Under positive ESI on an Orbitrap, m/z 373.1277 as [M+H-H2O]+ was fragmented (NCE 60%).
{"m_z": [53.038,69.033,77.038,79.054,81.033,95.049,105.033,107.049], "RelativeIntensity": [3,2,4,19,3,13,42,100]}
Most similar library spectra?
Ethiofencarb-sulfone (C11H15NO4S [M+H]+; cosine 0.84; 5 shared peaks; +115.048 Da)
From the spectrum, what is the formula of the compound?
C20H22O8
Annotated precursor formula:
C20H21O7+
To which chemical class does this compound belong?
Organic oxygen compounds > Organooxygen compounds > Carbohydrates and carbohydrate conjugates
Origin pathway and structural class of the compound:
Shikimates and Phenylpropanoids / Phenolic acids (C6-C1)
Output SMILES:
C(=O)(OCC1OC(Oc2ccccc2CO)C(O)C(O)C1O)c1ccccc1
Name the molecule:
Populin
